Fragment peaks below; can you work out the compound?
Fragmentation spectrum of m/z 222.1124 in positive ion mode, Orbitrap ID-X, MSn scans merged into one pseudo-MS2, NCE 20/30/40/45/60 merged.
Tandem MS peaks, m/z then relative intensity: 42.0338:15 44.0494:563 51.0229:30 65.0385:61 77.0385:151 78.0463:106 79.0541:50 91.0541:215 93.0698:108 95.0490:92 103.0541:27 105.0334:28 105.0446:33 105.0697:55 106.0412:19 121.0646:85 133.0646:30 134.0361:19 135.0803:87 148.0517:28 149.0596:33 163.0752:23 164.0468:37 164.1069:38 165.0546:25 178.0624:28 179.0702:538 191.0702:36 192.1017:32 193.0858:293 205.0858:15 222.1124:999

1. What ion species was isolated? [M+H]+
2. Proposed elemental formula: C12H15NO3
3. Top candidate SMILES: O(C)c1c2c(cc3c1OCO3)CCN(C)C2
4. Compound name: Hydrocotarnine
